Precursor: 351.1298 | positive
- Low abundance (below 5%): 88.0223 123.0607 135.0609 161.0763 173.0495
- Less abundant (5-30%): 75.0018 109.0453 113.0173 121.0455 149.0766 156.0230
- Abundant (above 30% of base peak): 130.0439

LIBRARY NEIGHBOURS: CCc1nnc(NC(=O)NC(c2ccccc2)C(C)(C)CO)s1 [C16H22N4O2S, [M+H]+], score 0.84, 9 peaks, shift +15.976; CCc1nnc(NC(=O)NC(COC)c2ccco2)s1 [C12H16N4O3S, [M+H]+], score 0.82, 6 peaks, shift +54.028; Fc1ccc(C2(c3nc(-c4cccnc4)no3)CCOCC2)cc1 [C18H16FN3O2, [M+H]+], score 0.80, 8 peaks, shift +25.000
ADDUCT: [M+H]+
FORMULA: C16H19FN4O2S
PRECURSOR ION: C16H20FN4O2S+
DIAGNOSTIC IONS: 109.0453 = fluorobenzyl
GROUPS: urea, benzene ring, aryl fluoride
SMILES: c1(C2(NC(=O)Nc3nnc(CC)s3)CCOCC2)ccc(F)cc1
NAME: 3-(5-ethyl-1,3,4-thiadiazol-2-yl)-1-[4-(4-fluorophenyl)oxan-4-yl]urea
INSTRUMENT: Bruker timsTOF Pro 2
COLLISION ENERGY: 40 eV
CCS: 183.6
